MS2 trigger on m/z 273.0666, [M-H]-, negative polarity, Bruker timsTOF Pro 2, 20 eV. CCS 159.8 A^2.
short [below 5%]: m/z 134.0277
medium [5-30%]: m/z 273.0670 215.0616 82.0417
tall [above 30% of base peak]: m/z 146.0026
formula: C9H14N4O4S
smiles: O=S(=O)(c1cnn(C)n1)N(CC(=O)O)CC1CC1
